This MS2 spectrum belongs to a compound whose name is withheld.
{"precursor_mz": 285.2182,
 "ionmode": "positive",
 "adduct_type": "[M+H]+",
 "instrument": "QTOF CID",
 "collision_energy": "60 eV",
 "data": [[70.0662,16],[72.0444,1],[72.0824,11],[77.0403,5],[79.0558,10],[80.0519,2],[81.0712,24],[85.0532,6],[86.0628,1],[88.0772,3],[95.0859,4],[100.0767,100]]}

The [M+H]+ assignment implies a neutral mass of 285.2182 - 1.0073 = 284.2109 Da.
The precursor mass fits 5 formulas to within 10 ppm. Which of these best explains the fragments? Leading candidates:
C15H28N2O3 +3.3 ppm, 95%
C13H25FN6 -5.5 ppm, 39%
C8H25FN8O2 +8.7 ppm, 17%
C13H25FN6 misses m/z 100.0767; C15H28N2O3 gets it as C5H10NO+.
Highest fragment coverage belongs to C15H28N2O3, which deviates by +3.3 ppm and has RDBE 3.
Identify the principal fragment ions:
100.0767 C5H10NO+, loss of C10H19NO2; methylene-morpholinium
85.0532 C4H7NO+, loss of C11H22NO2
81.0712 C6H9+, loss of C9H20N2O3
79.0558 C6H7+, loss of C9H22N2O3
77.0403 C6H5+, loss of C9H24N2O3
72.0824 C4H10N+, loss of C11H19NO3
70.0662 C4H8N+, loss of C11H21NO3
Spectrum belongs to 4-methyl-N-[2-(2-methylpropyl)oxan-4-yl]morpholine-2-carboxamide (C15H28N2O3); structure given as CC(C)CC1CC(NC(=O)C2CN(C)CCO2)CCO1.
